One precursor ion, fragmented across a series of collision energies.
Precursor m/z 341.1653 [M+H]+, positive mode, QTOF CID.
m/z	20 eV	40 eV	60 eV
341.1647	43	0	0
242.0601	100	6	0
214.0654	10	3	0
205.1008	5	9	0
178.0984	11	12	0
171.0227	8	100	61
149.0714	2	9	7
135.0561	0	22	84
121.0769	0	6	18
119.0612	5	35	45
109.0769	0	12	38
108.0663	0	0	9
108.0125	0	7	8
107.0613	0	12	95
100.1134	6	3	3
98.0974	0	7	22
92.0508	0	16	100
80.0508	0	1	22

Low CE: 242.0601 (C9H12N3O3S+) most intense. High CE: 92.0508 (C6H6N+) most intense.
FRAGMENTS: 242.0601 C9H12N3O3S+; 214.0654 C8H12N3O2S+; 178.0984 C9H12N3O+; 135.0561 C7H7N2O+; 121.0769 C7H9N2+; 119.0612 C7H7N2+; 109.0769 C6H9N2+; 107.0613 C6H7N2+
FORMULA: C15H24N4O3S
SMILES: Cc1ccc(NC(=O)CN(C)S(=O)(=O)N2CCCCC2C)nc1
NAME: 2-{methyl[(2-methylpiperidin-1-yl)sulfonyl]amino}-N-(5-methylpyridin-2-yl)acetamide
